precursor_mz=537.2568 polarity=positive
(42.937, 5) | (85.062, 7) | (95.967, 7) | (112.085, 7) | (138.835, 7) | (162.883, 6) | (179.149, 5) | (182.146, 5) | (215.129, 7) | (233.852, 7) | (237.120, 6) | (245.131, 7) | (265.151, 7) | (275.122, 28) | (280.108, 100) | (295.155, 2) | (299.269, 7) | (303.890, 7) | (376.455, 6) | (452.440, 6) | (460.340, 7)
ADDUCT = [2M+H]+
FORMULA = C13H20N2O2S
SMILES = CCc1ccccc1S(=O)(=O)NC1CCCNC1
INSTRUMENT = Bruker timsTOF Pro 2
COLLISION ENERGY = 20 eV
CCS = 231.1
